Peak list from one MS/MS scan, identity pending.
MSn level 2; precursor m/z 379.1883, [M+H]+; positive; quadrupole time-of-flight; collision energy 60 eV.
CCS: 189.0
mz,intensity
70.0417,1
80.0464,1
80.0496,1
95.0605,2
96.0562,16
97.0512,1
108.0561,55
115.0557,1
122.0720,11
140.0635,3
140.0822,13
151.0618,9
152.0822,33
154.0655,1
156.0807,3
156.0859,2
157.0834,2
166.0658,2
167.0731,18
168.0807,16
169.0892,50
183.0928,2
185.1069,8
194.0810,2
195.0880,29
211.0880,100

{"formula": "C20H22N6O2", "smiles": "O=C(NCc1ccc(-c2ccncc2)cc1)NCc1nnc2n1CCOCC2"}
